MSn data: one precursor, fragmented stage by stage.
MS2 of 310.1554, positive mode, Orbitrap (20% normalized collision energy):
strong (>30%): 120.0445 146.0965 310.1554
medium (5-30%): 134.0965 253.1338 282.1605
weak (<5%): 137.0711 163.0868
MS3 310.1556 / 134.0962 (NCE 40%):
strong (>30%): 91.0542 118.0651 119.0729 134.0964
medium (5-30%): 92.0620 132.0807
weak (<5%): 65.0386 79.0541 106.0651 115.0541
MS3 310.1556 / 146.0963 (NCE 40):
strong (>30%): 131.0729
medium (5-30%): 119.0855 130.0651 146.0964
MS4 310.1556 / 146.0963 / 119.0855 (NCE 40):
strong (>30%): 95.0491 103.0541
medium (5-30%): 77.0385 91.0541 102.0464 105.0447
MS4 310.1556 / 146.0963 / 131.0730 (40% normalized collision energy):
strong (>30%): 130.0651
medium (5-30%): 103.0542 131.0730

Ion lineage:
C18H20N3O2+, minus C9H8N2O2 gives C9H12N+
C18H20N3O2+, minus C8H8N2O2 gives C10H12N+, minus CHN gives C9H11+
C18H20N3O2+, minus C8H8N2O2 gives C10H12N+, minus CH3 gives C9H9N+
Adduct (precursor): [M+H]+. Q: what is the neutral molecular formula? C18H19N3O2. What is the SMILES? Cc1ccc(N2CCN(C(=O)c3ccc(C)nc3)CC2=O)cc1.
